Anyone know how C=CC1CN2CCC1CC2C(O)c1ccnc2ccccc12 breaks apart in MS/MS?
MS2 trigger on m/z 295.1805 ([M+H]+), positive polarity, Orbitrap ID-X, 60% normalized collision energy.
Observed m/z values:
peak	mass/charge	I(rel)	annotation
1	44.0495	21	C2H6N+
2	53.0386	16	C4H5+
3	55.0542	21	C4H7+
4	67.0541	28	C5H7+
5	79.0541	98	C6H7+
6	80.0494	15	C5H6N+
7	81.0698	100	C6H9+
8	82.0651	22	C5H8N+
9	91.0541	13	C7H7+
10	108.0807	12	C7H10N+
11	130.0651	42	C9H8N+
12	134.0964	13	C9H12N+
13	142.0652	44	C10H8N+
14	143.0730	21	C10H9N+
15	144.0808	12	C10H10N+
16	154.0652	25	C11H8N+
17	156.0808	36	C11H10N+
18	167.0731	21	C12H9N+
19	168.0810	39	C12H10N+
20	180.0810	17	C13H10N+
